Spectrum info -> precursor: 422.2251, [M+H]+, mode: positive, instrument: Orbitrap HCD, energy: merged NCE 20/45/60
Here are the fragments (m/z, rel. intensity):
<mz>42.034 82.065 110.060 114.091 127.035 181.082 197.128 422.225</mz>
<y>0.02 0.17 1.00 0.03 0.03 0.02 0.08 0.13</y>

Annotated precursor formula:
C22H30F2N3O3+
Fragment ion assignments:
197.128 C10H17N2O2+, 114.091 C6H12NO+, 110.060 C6H8NO+, 82.065 C5H8N+
Identify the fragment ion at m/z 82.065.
C5H8N+
Neutral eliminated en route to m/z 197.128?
C12H13F2NO
Give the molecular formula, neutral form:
C22H29F2N3O3
What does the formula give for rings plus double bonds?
9
Structural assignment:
O=C1CC(NC(=O)C2(c3ccc(F)cc3F)CCCC2)CN1CCN1CCOCC1
